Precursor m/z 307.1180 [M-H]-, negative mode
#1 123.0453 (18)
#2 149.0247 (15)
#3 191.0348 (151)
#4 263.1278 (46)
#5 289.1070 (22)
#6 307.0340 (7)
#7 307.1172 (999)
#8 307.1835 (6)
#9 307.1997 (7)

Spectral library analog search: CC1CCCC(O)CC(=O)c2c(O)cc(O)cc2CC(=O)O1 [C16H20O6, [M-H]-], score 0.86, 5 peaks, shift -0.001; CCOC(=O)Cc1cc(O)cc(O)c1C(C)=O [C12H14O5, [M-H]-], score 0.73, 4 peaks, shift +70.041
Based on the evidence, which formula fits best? C16H20O6
Please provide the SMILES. CC1CCCC(O)CC(=O)Cc2cc(O)cc(O)c2C(=O)O1
Molecule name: (3S,7S)-7-hydroxyresorcylide
Exam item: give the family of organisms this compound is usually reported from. Trichocomaceae
Instrument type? Orbitrap ID-X
Collision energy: 20% (normalized)
